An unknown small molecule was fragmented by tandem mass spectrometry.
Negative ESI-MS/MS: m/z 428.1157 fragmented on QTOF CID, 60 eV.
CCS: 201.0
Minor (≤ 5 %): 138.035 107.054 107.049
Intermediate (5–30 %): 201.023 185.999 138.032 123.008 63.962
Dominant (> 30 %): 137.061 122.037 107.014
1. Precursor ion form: [M-H]-
2. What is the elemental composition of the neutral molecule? C22H23NO6S
3. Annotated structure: CCOC(=O)C(NS(=O)(=O)c1ccc(OC)c(OC)c1)c1cccc2ccccc12
